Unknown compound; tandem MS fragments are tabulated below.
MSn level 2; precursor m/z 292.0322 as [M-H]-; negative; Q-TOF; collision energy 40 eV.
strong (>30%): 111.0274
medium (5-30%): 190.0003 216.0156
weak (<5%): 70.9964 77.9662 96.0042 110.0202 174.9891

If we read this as [M-H]-, the neutral should be 292.0322 + 1.0073 = 293.0395 Da.
57 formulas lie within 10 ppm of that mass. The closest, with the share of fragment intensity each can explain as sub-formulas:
C8H9F2N5O3S +0.2 ppm, 100%
C9H15Cl2F2NO3 -0.8 ppm, 100%
C10H15NO5S2 +1.1 ppm, 100%
C7H11ClF3N3O4 +1.6 ppm, 100%
C6H11F3N3O5P +2.2 ppm, 100%
Equally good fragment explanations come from C10H15NO5S2 and C8H9F2N5O3S. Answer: C10H15NO5S2, with +1.1 ppm error and RDBE 4.
Which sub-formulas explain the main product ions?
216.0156 C8H10NO2S2-, loss of C2H4O3
190.0003 C6H8NO2S2-, loss of C4H6O3
174.9891 C6H7O2S2-, loss of C4H7NO3
111.0274 C6H7S-, loss of C4H7NO5S
110.0202 C6H6S-, loss of C4H8NO5S
Structural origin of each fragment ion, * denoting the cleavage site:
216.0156 *CC(*)NS(=O)(=O)c1cc(C)c(C)s1
190.0003 *NS(=O)(=O)c1cc(C)c(C)s1
174.9891 *S(=O)(=O)c1cc(C)c(C)s1
111.0274 *c1cc(C)c(C)s1
Answer: C10H15NO5S2, COCC(NS(=O)(=O)c1cc(C)c(C)s1)C(=O)O
